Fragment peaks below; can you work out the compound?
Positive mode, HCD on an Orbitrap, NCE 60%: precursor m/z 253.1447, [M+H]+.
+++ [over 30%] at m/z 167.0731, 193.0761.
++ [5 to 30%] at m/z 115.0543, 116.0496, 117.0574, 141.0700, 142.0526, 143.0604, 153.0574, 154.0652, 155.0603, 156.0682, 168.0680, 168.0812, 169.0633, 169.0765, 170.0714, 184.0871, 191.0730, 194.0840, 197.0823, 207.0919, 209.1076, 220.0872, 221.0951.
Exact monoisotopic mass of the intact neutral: 252.1375
Formula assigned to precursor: C15H17N4+
Main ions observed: 220.0872 C14H10N3+, 207.0919 C14H11N2+, 194.0840 C13H10N2+, 193.0761 C13H9N2+, 170.0714 C10H8N3+, 168.0812 C12H10N+, 167.0731 C12H9N+, 143.0604 C9H7N2+
Formula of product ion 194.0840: C13H10N2+
Loss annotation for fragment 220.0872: CH7N
Assigned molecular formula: C15H16N4
What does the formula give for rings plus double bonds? 10
Which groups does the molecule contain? aniline nitrogen, nitrile, benzene ring, pyrrolidine, pyrazole
Any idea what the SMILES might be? CC1CCN(c2cccc(-n3cccn3)c2C#N)C1
